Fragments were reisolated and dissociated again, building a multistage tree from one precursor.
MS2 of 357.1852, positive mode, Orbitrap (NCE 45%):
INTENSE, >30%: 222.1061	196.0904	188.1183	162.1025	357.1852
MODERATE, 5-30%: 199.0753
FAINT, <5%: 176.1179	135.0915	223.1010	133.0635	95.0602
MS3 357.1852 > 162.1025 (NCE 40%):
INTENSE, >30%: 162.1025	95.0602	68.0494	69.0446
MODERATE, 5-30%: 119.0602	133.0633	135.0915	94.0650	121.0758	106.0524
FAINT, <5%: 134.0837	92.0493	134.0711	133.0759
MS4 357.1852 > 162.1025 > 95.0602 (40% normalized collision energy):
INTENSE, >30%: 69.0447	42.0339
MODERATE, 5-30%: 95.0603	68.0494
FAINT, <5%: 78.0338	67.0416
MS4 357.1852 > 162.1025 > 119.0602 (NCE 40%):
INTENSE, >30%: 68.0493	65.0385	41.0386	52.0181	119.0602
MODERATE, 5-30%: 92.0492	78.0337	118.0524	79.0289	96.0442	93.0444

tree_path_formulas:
C18H25N6S+ -(C9H13N3S)-> C9H12N3+ -(C2H5N)-> C7H7N2+
Question: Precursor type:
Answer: [M+H]+
Question: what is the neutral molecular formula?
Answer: C18H24N6S
Question: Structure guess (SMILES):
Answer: CSc1nc(C)c(C)c(N2CCN(c3ccnc(C4CC4)n3)CC2)n1
Question: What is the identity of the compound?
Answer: 4-[4-(2-cyclopropylpyrimidin-4-yl)piperazin-1-yl]-5,6-dimethyl-2-(methylsulfanyl)pyrimidine
